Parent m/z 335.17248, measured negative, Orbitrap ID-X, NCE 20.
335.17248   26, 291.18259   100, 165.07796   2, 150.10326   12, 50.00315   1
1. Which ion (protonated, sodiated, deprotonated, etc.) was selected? [M-H]-
2. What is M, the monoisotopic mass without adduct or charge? 336.1798
3. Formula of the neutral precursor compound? C16H24N4O4
4. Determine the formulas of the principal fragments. 291.18259 C15H23N4O2-, 150.10326 C8H12N3-
5. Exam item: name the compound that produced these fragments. 1-{1-[(2R,6S)-2,6-dimethylmorpholine-4-carbonyl]piperidin-4-yl}-1H-pyrazole-3-carboxylic acid
6. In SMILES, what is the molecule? n1(C2CCN(C(=O)N3CC(C)OC(C)C3)CC2)ccc(C(=O)O)n1
